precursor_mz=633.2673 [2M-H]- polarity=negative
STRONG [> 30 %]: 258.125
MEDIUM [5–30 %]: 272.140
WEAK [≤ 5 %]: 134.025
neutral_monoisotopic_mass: 317.1376. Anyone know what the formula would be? C16H19N3O4. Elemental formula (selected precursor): C32H37N6O8-. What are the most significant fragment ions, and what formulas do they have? 272.140 C15H18N3O2-; 258.125 C14H16N3O2-. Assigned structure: CCn1nc(C)c(C(=O)Nc2cccc(OCC(=O)O)c2)c1C. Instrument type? Bruker timsTOF Pro 2. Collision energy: 60 eV. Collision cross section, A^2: 237.6.
